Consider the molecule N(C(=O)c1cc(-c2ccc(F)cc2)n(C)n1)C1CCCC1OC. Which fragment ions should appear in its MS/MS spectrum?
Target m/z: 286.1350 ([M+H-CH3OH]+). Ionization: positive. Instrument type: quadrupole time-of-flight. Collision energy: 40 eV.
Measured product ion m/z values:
221.0697:22[C14H9N2O+] 203.0840:21 203.0623:100[C11H8FN2O+]
Collision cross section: 167.8
